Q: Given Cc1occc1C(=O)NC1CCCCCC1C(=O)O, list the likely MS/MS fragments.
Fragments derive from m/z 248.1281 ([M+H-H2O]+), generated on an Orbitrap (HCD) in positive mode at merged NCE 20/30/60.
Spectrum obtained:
tall	67.0541, 95.0853, 123.0800
medium	55.0542, 93.0698, 109.0282, 248.1279
short	126.0545
